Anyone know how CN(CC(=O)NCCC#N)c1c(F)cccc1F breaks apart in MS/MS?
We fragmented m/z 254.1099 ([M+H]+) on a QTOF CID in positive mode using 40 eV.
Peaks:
major [30-100%]: 156.0627
moderate [5-30%]: 109.0451 127.0356 128.0311 135.0486 136.0558 140.0308 141.0385
Ion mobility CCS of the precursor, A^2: 150.5
